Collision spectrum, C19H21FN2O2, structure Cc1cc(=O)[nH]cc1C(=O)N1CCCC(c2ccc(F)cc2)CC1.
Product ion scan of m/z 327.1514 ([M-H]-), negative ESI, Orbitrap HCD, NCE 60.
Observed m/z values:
{"mzs": [107.0371,108.0450,327.1515,135.0321,41.9980,123.0320,124.0399,136.0399],
 "intensities": [1.00,0.65,0.31,0.21,0.17,0.15,0.14,0.12],
 "ann": ["C6H5NO-","C6H6NO-","C19H20FN2O2-","C7H5NO2-","CNO-","C6H5NO2-","C6H6NO2-","C7H6NO2-"]}
